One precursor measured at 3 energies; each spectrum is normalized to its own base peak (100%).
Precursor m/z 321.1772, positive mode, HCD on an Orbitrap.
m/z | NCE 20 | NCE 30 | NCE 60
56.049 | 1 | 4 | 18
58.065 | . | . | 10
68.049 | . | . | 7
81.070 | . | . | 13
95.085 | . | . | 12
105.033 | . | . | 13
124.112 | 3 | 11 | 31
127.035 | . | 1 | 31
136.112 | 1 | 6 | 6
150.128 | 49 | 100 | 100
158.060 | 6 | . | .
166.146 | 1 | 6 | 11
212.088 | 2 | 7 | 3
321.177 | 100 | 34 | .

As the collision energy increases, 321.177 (C18H23F2N2O+) gives way to 150.128 (C10H16N+) as the dominant ion.
Adduct	[M+H]+
Formula	C18H22F2N2O
Smiles	O=C(Cc1ccc(F)cc1F)N1CC(N2CC3CCCC3C2)C1
